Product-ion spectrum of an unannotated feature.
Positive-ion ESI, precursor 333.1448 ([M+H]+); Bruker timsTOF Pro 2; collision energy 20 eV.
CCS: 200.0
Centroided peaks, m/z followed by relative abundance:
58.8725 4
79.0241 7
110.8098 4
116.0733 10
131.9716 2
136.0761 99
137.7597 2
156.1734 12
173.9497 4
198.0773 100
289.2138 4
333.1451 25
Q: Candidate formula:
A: C17H20N2O5
Q: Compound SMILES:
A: COc1ccc(N2CC(C(=O)N3CCCC3C(=O)O)CC2=O)cc1
